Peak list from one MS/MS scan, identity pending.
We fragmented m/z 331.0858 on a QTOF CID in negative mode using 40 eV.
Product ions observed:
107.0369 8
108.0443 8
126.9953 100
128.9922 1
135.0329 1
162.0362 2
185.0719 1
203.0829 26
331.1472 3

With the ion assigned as [M-H]-, the free molecule has mass 331.0858 + 1.0073 = 332.0931.
81 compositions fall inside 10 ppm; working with C17H17ClN2O3 (+0.9 ppm; RDBE 10).
Fragments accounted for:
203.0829 C11H11N2O2-, loss of C6H5ClO
126.9953 C6H4ClO-, loss of C11H12N2O2
108.0443 C6H6NO-, loss of C11H10ClNO2
Structural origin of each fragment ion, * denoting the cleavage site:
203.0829 *C1CCN(C(=O)c2c[nH]c(C)cc2=O)C1
126.9953 *Oc1cccc(Cl)c1
108.0443 *c1c[nH]c(C)cc1=O
The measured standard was 5-[3-(3-chlorophenoxy)pyrrolidine-1-carbonyl]-2-methyl-1,4-dihydropyridin-4-one (C17H17ClN2O3), SMILES C(=O)(c1c[nH]c(C)cc1=O)N1CCC(Oc2cccc(Cl)c2)C1.
